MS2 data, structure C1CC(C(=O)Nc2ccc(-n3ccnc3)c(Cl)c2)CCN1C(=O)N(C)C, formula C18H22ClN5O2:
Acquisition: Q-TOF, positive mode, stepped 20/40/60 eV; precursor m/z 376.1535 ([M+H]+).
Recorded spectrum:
S (30-100%): 376.1545, 220.0278 | M (5-30%): 194.0483, 72.0451, 331.0965, 112.0762, 288.0907, 193.0403, 166.0296, 192.0331 | W (0-5%): 132.0686, 165.0216, 248.0595, 303.1017, 158.0481, 110.0603, 84.0814, 159.0792, 183.1133
